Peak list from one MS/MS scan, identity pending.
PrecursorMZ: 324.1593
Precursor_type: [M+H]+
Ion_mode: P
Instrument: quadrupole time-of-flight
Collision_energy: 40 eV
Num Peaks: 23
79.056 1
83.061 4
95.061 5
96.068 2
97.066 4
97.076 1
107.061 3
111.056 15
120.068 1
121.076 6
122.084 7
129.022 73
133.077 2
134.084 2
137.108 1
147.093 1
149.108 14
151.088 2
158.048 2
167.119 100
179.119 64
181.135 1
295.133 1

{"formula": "C15H22ClN5O", "smiles": "Cn1cc(Cl)c(CNCC2CCCOC2c2nccn2C)n1", "name": "[(4-chloro-1-methyl-1H-pyrazol-3-yl)methyl]({[(2R,3S)-2-(1-methyl-1H-imidazol-2-yl)oxan-3-yl]methyl})amine"}
